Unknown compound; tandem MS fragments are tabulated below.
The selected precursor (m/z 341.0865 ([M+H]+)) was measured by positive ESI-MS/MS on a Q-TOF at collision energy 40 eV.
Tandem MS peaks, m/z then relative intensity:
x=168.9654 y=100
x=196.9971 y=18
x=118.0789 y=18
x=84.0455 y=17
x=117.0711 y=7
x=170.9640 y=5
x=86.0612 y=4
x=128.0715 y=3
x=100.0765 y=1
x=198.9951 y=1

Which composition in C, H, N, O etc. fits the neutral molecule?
C15H21BrN2O2
Name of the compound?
N-[1-(4-bromophenyl)propyl]-2-(morpholin-2-yl)acetamide
Inferred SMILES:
CCC(NC(=O)CC1CNCCO1)c1ccc(Br)cc1
